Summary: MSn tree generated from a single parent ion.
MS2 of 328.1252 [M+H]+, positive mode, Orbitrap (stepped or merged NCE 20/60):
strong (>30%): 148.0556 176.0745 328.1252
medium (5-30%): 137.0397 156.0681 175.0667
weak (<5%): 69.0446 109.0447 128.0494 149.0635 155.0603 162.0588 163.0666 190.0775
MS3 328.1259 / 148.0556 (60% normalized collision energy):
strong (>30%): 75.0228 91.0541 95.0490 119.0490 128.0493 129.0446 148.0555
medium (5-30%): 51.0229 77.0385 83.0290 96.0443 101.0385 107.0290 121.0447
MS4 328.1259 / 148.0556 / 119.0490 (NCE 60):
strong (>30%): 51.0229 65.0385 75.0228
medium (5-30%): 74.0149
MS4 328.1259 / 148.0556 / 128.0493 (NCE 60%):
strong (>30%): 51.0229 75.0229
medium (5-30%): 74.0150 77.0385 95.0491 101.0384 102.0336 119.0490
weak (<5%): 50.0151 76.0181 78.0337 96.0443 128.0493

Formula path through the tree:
C18H16F2N3O+, minus C9H9FN2O gives C9H7FN+, minus FH gives C9H6N+
1. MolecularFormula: C18H15F2N3O
2. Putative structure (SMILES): Cc1ccc(F)cc1C(=O)NCc1ccc(-n2ccnc2)c(F)c1
